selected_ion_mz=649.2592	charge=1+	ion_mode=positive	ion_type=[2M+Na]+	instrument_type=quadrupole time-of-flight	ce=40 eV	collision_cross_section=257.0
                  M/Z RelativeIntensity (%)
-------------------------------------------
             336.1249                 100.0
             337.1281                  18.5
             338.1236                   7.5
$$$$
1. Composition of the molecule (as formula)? C15H23NO4S
2. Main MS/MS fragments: 336.1249 C15H23NNaO4S+
